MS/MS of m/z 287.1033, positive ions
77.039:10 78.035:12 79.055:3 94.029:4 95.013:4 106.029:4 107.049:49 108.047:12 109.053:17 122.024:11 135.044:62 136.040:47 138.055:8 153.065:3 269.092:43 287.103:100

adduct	[M+H]+
candidate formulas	C15H14N2O4 (+2.3 ppm), C10H14F4N2O3 (+6.9 ppm), C10H20FO6P (-7.4 ppm), C6H13F3N8S (+8.5 ppm); 40 CHNOPSFCl formulas within 10 ppm
formula	C15H14N2O4
diagnostic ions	77.039 = phenyl
groups	carboxylic acid; amide; methoxy; benzene ring; pyridine
smiles	COc1ccc(C(=O)NCc2ccc(C(=O)O)cc2)cn1
instrument	Bruker timsTOF Pro 2
collision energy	20/40/60 eV combined
ccs	175.9
